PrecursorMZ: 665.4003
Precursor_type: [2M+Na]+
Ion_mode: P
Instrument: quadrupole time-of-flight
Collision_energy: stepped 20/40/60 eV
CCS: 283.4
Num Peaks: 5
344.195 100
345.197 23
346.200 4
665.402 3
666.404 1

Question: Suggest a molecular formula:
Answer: C17H27N3O3
Question: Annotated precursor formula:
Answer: C34H54N6NaO6+
Question: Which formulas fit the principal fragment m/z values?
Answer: 344.195 C17H27N3NaO3+
